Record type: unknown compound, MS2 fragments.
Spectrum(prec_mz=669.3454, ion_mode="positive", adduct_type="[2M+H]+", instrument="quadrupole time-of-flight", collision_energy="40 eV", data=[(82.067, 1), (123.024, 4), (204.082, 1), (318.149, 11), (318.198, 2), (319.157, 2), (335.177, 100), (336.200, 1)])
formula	C18H23FN2O3
smiles	NC(=O)C1CCOC1CC1CCN(C(=O)c2ccccc2F)CC1
